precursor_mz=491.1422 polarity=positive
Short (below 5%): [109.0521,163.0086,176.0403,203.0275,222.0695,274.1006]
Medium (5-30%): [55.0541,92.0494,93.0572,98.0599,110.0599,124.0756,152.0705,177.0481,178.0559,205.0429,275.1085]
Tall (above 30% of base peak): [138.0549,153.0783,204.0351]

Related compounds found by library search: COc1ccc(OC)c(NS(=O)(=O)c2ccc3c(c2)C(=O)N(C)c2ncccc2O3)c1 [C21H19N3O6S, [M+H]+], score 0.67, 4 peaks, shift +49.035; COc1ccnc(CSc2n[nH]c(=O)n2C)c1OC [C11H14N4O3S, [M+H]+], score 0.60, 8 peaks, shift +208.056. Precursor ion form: [M+H]+. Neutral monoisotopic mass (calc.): 490.1345. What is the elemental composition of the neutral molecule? C22H26N4O5S2. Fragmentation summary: 205.0429 C10H9N2OS+, 153.0783 C8H11NO2+, 138.0549 C7H8NO2+. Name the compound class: Sulfanilides. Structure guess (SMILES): COc1ccc(NS(=O)(=O)c2cc(-c3nc(C)c(C(=O)N4CCCC4)s3)n(C)c2)c(OC)c1. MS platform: Orbitrap ID-X. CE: NCE 60.
